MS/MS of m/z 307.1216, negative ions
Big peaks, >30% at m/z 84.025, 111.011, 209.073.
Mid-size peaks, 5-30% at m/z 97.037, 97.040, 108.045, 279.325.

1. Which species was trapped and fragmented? [M-H]-
2. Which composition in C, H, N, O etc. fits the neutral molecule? C14H17FN4O3
3. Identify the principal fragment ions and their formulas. 209.073 C10H10FN2O2-; 108.045 C6H6NO-; 84.025 C4H3FN-
4. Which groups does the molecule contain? amide; alcohol; piperidine; aryl fluoride
5. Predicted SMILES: Cc1noc(CC2(O)CCCN(C(=O)c3cc(F)c[nH]3)C2)n1
6. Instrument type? Bruker timsTOF Pro 2
7. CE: 40 eV
8. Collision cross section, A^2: 188.8
